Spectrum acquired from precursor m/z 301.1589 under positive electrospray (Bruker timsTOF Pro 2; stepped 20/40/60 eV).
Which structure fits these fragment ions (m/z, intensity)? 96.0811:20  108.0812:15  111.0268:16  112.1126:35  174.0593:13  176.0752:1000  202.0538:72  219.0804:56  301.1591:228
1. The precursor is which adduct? [M+H]+
2. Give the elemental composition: C14H24N2O3S
3. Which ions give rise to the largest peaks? 219.0804 C8H15N2O3S+, 202.0538 C8H12NO3S+, 176.0752 C7H14NO2S+, 112.1126 C7H14N+
4. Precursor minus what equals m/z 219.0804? C6H10
5. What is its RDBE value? 4
6. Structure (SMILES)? CC1(C)CC(NC(=O)N2CC3CS(=O)(=O)CC3(C)C2)C1
